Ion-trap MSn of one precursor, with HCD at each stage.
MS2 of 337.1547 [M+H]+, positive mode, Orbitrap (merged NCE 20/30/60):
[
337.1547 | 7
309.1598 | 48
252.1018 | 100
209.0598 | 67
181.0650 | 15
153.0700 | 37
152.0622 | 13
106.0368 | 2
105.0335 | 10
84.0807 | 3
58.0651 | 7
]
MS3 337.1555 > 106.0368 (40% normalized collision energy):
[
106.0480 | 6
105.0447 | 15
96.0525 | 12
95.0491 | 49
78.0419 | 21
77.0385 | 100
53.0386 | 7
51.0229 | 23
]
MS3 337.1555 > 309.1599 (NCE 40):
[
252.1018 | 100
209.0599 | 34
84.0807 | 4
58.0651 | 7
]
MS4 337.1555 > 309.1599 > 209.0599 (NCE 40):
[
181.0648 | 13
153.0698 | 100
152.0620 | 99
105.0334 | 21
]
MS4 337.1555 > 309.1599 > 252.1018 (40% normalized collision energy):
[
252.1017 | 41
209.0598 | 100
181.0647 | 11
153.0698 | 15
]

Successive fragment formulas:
C20H21N2O3+ -(CO)-> C19H21N2O2+ -(C5H12N2)-> C14H9O2+
C20H21N2O3+ -(CO)-> C19H21N2O2+ -(C3H7N)-> C16H14NO2+
Which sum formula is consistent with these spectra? C20H20N2O3
Resolved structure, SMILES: CC1(C)C(=O)NCCN1C(=O)c1ccc(C(=O)c2ccccc2)cc1
